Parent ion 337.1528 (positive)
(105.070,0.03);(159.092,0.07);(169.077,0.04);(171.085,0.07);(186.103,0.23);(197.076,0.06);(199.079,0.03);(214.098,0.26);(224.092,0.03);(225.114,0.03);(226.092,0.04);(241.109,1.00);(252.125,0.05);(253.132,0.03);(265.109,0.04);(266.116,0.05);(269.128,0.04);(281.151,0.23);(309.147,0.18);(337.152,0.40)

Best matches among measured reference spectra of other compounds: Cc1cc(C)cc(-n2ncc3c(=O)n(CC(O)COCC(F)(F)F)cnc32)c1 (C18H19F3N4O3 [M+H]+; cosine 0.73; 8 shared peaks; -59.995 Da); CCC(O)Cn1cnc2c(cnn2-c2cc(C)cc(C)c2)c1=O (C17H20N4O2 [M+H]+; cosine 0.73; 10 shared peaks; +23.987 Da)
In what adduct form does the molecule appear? [M+H]+
Formulas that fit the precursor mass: C9H22F2N4O7 (-0.4 ppm), C16H16N8O (+2.4 ppm), C16H24F3O2P (-3.2 ppm); 51 CHNOPSFCl formulas within 10 ppm
Provide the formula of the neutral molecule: C16H16N8O
Which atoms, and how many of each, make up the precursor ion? C16H17N8O+
Fragment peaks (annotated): 241.109 C13H13N4O+, 225.114 C13H13N4+, 105.070 C8H9+
Structural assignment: Cc1cc(C)cc(-n2ncc3c(=O)n(Cc4nnn(C)n4)cnc32)c1
Instrument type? Bruker timsTOF Pro 2
Collision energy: 20/40/60 eV combined
CCS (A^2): 185.9
